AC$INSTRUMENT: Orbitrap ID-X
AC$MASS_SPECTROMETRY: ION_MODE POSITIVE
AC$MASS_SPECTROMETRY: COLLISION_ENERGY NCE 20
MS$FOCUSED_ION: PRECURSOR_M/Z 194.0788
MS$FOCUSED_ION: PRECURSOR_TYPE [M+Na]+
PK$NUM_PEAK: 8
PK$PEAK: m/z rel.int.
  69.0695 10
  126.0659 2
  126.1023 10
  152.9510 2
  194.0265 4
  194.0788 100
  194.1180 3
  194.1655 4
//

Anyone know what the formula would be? C8H13NO3
Proposed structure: CC(=O)N1CCCC(C(=O)O)C1
Give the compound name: 1-acetylpiperidine-3-carboxylic acid
